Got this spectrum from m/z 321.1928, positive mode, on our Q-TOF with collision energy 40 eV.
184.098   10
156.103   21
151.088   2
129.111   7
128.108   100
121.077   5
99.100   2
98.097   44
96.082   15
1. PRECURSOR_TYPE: [M+H]+
2. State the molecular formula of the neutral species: C16H24N4O3
3. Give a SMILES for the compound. COC1CCCCN(CC(=O)NCCc2nccnc2C)C1=O
